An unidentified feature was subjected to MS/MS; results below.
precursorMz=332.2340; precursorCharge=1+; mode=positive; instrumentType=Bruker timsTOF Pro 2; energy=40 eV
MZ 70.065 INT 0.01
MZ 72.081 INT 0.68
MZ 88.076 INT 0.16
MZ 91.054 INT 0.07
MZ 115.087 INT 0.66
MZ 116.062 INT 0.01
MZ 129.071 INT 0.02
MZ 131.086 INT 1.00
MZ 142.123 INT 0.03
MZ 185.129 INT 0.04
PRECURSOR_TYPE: [M+H]+. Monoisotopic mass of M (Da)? 331.2260. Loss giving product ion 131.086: C9H19N3O2. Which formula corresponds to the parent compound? C19H29N3O2. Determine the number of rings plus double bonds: 7. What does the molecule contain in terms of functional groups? tertiary amine, urea, benzene ring, morpholine. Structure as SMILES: CC(C)(CNC(=O)NC1CCCc2ccccc21)N1CCOCC1.
